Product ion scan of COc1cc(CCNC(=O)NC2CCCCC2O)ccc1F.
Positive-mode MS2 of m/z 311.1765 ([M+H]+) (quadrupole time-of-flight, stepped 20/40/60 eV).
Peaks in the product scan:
MZ: 311.176; 293.166; 170.098; 153.072; 138.048; 116.107; 103.054; 98.097; 81.070; 79.055; 77.039
height: 11.1; 4.9; 8.6; 18.0; 5.9; 100.0; 2.7; 84.2; 39.6; 10.5; 2.4
label: C16H24FN2O3+; C16H22FN2O2+; C9H13FNO+; C9H10FO+; C8H7FO+; C6H14NO+; C8H7+; C6H12N+; C6H9+; C6H7+; C6H5+
